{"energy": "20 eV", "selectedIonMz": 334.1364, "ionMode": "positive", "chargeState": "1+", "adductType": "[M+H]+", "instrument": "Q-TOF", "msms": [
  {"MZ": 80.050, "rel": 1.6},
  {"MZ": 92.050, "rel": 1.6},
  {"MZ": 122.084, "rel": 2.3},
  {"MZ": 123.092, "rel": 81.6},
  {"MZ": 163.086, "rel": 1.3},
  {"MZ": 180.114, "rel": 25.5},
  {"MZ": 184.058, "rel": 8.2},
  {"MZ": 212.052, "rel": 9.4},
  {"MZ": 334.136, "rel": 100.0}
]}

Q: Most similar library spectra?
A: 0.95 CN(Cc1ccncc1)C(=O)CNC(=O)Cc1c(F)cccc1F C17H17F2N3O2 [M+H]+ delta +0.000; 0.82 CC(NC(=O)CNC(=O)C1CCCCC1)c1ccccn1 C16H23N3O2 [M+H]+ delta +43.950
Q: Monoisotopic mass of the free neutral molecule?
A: 333.1289
Q: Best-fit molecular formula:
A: C17H17F2N3O2
Q: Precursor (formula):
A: C17H18F2N3O2+
Q: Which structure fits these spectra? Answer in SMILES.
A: O=C(Cc1ccc(F)c(F)c1)NCC(=O)N(C)Cc1ccncc1
Q: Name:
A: 2-(3,4-difluorophenyl)-N-({methyl[(pyridin-4-yl)methyl]carbamoyl}methyl)acetamide
